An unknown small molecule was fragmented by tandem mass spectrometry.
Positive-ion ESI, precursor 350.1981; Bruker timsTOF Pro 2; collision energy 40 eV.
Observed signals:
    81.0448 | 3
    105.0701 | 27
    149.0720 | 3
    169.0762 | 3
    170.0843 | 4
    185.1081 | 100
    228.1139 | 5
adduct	[M+H]+
fragments	228.1139 C13H14N3O+; 185.1081 C12H13N2+; 170.0843 C11H10N2+; 149.0720 C8H9N2O+; 105.0701 C8H9+
formula	C20H23N5O
name	3-{[1-(2-phenylethyl)-1H-imidazol-2-yl]methyl}-1-[1-(pyridin-4-yl)ethyl]urea
smiles	CC(NC(=O)NCc1nccn1CCc1ccccc1)c1ccncc1
